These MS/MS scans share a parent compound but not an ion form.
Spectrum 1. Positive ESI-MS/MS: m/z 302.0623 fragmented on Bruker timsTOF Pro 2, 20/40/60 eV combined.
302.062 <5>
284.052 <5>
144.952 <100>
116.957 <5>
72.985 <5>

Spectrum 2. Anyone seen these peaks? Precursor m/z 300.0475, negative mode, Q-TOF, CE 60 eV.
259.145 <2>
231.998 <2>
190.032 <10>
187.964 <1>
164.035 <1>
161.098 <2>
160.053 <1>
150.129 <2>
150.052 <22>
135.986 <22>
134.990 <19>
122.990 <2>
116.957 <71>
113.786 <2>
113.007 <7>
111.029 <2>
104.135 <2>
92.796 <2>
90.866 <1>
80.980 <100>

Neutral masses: 301.0550 from 302.0623 as [M+H]+; 301.0548 from 300.0475 as [M-H]-.
1. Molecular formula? C13H16ClNO3S
2. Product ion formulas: from the [M+H]+ precursor, 284.052 C13H15ClNO2S+, 144.952 C5H2ClOS+, 116.957 C4H2ClS+
3. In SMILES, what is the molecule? O=C(O)CCC1CCCN(C(=O)c2ccc(Cl)s2)C1
4. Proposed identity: 3-[1-(5-chlorothiophene-2-carbonyl)piperidin-3-yl]propanoic acid
